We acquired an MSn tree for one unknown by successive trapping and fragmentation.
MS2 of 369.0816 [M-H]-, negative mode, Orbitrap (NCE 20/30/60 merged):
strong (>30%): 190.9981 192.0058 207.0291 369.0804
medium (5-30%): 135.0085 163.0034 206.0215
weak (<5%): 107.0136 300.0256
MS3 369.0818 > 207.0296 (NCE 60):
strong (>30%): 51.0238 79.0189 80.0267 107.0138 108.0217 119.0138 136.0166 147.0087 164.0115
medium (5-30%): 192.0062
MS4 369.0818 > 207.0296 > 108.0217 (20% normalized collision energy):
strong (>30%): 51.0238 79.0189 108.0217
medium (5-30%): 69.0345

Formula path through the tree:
C16H17O10- -(C6H10O5)-> C10H7O5- -(C4H3O3)-> C6H4O2-
Q: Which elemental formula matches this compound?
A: C16H18O10
Q: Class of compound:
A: Coumarin glycosides
Q: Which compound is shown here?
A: Fraxin
Q: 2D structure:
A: COc1cc2ccc(=O)oc2c(OC2OC(CO)C(O)C(O)C2O)c1O
Q: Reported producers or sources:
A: Fraxinus ornus, Fraxinus longicuspis, among others
